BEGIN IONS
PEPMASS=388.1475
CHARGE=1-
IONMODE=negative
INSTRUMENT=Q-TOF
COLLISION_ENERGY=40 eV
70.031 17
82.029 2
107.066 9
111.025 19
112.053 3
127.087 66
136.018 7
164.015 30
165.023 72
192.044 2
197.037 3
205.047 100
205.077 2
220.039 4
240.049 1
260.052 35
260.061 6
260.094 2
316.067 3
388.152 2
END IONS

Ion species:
[M-H]-
Formula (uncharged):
C20H21F2N3O3
Canonical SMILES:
CCN1CCN(C(=O)NCc2ccc(Oc3ccccc3F)c(F)c2)CC1=O
Which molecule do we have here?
4-ethyl-N-{[3-fluoro-4-(2-fluorophenoxy)phenyl]methyl}-3-oxopiperazine-1-carboxamide
